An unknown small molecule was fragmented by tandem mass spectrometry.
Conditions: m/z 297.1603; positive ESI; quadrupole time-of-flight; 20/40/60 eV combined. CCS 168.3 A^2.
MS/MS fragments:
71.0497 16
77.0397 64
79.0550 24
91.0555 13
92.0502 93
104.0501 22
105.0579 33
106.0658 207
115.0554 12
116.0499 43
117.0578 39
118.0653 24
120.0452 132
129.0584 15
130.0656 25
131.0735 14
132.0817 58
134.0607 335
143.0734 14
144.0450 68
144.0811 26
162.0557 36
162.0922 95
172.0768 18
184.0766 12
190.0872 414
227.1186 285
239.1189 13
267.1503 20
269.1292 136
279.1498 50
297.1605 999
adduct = [M+H]+
neutral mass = 296.1525
precursor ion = C18H21N2O2+
fragments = 269.1292 C16H17N2O2+; 227.1186 C14H15N2O+; 190.0872 C11H12NO2+; 134.0607 C8H8NO+; 106.0658 C7H8N+
neutral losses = C2H4 (ethylene) to 269.1292
diagnostic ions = 77.0397 = phenyl
formula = C18H20N2O2
rdbe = 10
groups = amide; aniline nitrogen; benzene ring
smiles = CN(C(=O)c1cccc(NC2CCOC2)c1)c1ccccc1
name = N-methyl-3-[(oxolan-3-yl)amino]-N-phenylbenzamide
